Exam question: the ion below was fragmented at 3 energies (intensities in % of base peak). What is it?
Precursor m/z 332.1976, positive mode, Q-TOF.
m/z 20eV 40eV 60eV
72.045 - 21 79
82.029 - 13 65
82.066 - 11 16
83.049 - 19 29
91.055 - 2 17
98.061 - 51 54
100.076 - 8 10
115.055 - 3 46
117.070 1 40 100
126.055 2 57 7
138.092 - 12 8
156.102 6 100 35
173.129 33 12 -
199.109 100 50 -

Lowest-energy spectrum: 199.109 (C9H15N2O3+) on top. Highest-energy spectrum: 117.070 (C9H9+) on top.
{"adduct": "[M+H]+", "formula": "C18H25N3O3", "smiles": "CN(C)C(=O)C1CCC(CNC(=O)NC2Cc3ccccc3C2)O1", "name": "5-({[(2,3-dihydro-1H-inden-2-yl)carbamoyl]amino}methyl)-N,N-dimethyloxolane-2-carboxamide"}
